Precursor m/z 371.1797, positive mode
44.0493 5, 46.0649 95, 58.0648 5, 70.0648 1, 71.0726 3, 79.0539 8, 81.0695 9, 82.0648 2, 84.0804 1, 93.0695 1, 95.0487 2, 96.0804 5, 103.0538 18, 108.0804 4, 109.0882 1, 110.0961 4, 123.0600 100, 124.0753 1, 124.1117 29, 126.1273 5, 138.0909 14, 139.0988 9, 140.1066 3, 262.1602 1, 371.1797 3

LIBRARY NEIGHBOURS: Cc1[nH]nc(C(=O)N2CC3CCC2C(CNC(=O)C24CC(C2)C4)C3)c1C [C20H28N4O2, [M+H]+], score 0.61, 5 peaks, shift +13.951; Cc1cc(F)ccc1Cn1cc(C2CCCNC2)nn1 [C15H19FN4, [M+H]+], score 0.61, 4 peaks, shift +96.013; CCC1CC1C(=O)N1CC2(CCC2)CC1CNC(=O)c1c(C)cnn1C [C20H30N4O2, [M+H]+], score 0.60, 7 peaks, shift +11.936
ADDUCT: [M+H]+
CANDIDATE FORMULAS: C17H29ClF2O4 (+0.5 ppm), C18H27FN2O3S (-0.6 ppm), C20H31ClO2S (-2.4 ppm), C21H26N2O2S (+2.5 ppm); 35 CHNOPSFCl formulas within 5 ppm
FORMULA: C18H27FN2O3S
PRECURSOR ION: C18H28FN2O3S+
FRAGMENTS: 139.0988 C8H13NO+; 138.0909 C8H12NO+; 124.1117 C8H14N+; 123.0600 C8H8F+; 103.0538 C8H7+; 81.0695 C6H9+; 79.0539 C6H7+; 46.0649 C2H8N+
SMILES: S(=O)(=O)(CCc1ccc(F)cc1)N1CCOC2CC(N(C)C)CCC21
INSTRUMENT: Orbitrap ID-X
COLLISION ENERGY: NCE 45
